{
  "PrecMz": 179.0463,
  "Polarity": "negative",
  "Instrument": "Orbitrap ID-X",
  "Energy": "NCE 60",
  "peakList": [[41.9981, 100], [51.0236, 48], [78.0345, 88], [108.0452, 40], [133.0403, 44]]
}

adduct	[M-H]-
formula	C8H8N2O3
precursor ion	C8H7N2O3-
neutral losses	CH2O2 (formic acid (or H2O + CO)) to 133.0403
class	Organic acids and derivatives > Carboxylic acids and derivatives > Amino acids, peptides, and analogues
name	Nicotinuric acid
smiles	O=C(O)CNC(=O)c1cccnc1
